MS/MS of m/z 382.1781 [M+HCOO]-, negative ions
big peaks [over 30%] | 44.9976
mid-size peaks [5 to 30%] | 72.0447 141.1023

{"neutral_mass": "337.1802", "formula": "C17H24FN3O3", "groups": "amide, urea, benzene ring, piperidine, aryl fluoride", "smiles": "CCOc1ccc(CNC(=O)N2CCCC(C(=O)NC)C2)cc1F", "instrument": "Orbitrap ID-X", "collision_energy": "NCE 60"}
